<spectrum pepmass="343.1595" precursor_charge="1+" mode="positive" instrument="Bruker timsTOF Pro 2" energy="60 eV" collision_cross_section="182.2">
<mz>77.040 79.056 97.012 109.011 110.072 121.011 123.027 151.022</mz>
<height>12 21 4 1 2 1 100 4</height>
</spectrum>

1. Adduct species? [M+H]+
2. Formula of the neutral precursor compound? C18H22N4OS
3. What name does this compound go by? N-[1-(3-cyclopropylthiophene-2-carbonyl)piperidin-4-yl]-N-methylpyridazin-3-amine
4. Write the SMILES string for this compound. CN(c1cccnn1)C1CCN(C(=O)c2sccc2C2CC2)CC1
